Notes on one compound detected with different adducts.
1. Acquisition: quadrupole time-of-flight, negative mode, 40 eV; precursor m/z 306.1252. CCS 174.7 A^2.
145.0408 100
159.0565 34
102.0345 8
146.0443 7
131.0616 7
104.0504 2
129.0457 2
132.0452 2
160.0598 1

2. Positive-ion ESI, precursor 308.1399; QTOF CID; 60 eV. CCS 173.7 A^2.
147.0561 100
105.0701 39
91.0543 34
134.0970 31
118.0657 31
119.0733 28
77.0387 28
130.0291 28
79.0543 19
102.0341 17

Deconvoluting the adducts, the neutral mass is 307.1325 from 306.1252 as [M-H]-, 307.1326 from 308.1399 as [M+H]+.
MolecularFormula: C18H17N3O2. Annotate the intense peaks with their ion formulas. from the [M-H]- precursor, 159.0565 C9H7N2O-, 145.0408 C8H5N2O-, 131.0616 C8H7N2-, 102.0345 C7H4N-. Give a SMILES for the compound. n1(CC(=O)Nc2c(C)cccc2C)cnc2ccccc2c1=O. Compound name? N-(2,6-dimethylphenyl)-2-(4-oxo-3,4-dihydroquinazolin-3-yl)acetamide.
